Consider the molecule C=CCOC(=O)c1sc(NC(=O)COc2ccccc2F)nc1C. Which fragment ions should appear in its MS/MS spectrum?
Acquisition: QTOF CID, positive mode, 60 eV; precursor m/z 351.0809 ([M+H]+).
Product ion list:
tall [> 30 %]: 95.0294 [C6H4F+], 157.0069 [C5H5N2O2S+], 159.0230, 171.0230 | medium [5–30 %]: 75.0229 [C6H3+], 77.0387 [C6H5+], 97.0452 [C6H6F+], 100.0220 [C4H6NS+], 111.0015 [C4H3N2S+], 114.0247 [C4H6N2S+], 127.0328 [C5H7N2S+], 129.0123, 129.9960, 141.0124, 144.0122, 185.0019 [C6H5N2O3S+]
